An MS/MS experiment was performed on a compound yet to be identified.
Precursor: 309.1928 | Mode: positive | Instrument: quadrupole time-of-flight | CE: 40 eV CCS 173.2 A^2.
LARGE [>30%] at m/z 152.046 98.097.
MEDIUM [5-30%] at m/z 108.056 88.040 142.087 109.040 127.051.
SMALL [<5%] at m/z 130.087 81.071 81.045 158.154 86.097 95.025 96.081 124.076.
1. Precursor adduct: [M+H]+
2. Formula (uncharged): C15H24N4O3
3. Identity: N-(2-methoxypyrimidin-4-yl)-4-propoxyazepane-1-carboxamide
4. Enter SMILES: CCCOC1CCCN(C(=O)Nc2ccnc(OC)n2)CC1
